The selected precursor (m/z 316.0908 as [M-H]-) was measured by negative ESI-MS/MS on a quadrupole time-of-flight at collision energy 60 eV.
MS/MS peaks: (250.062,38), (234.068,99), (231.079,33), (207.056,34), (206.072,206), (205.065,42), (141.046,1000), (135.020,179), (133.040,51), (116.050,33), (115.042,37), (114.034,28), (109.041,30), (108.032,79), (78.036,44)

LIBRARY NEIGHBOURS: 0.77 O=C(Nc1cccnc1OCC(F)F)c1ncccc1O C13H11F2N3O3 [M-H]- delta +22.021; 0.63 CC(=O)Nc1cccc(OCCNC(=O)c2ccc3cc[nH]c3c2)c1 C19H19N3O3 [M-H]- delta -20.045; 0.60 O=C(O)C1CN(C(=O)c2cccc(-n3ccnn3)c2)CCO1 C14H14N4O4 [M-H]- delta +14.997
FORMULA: C16H13F2N3O2
FRAGMENTS: 250.062 C14H8N3O2-; 206.072 C13H8N3-; 141.046 C9H5N2-; 135.020 C6H3N2O2-; 133.040 C7H5N2O-; 116.050 C8H6N-; 115.042 C8H5N-; 108.032 C5H4N2O-
RDBE: 11
GROUPS: amide; benzene ring; pyridine; indole
NAME: N-[2-(2,2-difluoroethoxy)pyridin-3-yl]-1H-indole-7-carboxamide
SMILES: c1cc2cccc(C(=O)Nc3cccnc3OCC(F)F)c2[nH]1
